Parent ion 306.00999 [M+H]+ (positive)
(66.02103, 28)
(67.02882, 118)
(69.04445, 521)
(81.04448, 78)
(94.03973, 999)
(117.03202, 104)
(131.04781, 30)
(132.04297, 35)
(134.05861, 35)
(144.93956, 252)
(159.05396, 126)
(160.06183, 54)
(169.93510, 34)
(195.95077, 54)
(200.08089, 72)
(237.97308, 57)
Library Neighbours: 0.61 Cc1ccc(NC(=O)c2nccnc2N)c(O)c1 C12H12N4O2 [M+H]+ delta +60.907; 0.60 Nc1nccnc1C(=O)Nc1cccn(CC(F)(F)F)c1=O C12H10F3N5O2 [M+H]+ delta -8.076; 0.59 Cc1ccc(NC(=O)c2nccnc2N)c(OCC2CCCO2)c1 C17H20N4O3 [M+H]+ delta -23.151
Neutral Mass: 305.0025
Formula: C10H8BrN7
Name: Taminadenant
Smiles: Nc1nc(-n2cccn2)nc(-n2cccn2)c1Br
Instrument: Orbitrap ID-X
Collision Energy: NCE 60%
